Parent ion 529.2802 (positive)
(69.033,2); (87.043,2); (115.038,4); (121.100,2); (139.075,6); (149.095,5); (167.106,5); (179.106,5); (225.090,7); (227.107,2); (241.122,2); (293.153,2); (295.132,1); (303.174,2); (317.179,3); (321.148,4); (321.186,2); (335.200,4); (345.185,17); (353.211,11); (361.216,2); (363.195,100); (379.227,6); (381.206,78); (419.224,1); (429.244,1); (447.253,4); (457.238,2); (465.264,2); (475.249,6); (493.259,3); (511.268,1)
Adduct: [M+H]+
Neutral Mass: 528.2723
Formula: C30H40O8
Rdbe: 11
Class: Steroids and steroid derivatives
Groups: carboxylic acid, ketone, alcohol, steroid-type tetracycle
Smiles: CC(CC(=O)CC(C)C1CC(=O)C2(C)C3=C(C(=O)C(O)C12C)C1(C)CCC(=O)C(C)(C)C1CC3=O)C(=O)O
Name: Deacetyl ganoderic acid F
Instrument: Orbitrap ID-X
Collision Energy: NCE 30%
